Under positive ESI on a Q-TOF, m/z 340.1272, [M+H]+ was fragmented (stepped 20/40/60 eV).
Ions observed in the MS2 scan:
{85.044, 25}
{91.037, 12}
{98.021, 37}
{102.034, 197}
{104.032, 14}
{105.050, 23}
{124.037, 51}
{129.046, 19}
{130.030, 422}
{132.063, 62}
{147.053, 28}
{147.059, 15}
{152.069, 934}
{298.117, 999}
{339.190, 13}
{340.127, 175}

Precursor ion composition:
C16H17F3N3O2+
Which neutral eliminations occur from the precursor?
C2H2O (ketene) to 298.117
Formula:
C16H16F3N3O2
In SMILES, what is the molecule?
CC(=O)N1CC(NC(=O)c2cccc(C#N)c2)CCC1C(F)(F)F
